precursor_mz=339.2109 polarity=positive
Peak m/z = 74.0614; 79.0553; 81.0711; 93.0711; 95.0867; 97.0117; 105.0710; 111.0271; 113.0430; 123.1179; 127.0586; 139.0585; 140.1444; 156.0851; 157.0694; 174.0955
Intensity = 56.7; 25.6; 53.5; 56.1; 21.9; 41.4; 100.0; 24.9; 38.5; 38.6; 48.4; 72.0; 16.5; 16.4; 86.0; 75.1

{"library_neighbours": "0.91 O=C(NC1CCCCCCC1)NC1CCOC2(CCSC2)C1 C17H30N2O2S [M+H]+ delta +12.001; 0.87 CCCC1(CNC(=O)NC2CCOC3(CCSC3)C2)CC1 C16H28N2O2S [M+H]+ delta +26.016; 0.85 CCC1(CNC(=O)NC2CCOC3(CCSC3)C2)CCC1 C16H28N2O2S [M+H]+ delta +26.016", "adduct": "[M+H]+", "formula": "C18H30N2O2S", "rdbe": "5", "name": "1-(3-cyclopropylcyclohexyl)-3-{6-oxa-2-thiaspiro[4.5]decan-9-yl}urea", "smiles": "C(=O)(NC1CCCC(C2CC2)C1)NC1CCOC2(CCSC2)C1", "instrument": "Bruker timsTOF Pro 2", "collision_energy": "40 eV", "ccs": "187.3"}
